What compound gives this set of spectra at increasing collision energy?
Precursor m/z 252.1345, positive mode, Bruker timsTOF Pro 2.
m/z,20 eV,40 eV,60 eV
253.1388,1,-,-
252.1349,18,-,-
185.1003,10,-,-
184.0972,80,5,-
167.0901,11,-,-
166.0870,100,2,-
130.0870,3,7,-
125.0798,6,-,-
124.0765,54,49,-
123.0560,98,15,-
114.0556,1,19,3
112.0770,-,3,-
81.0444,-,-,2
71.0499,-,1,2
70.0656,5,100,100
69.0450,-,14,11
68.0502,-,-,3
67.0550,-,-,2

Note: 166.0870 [C9H12NO2+] is the top peak at low CE, replaced by 70.0656 [C4H8N+] once the energy is high.
{"adduct": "[M+H]+", "formula": "C12H17N3O3", "smiles": "O=C(O)CC1CCCN1C(=O)CCn1cccn1"}
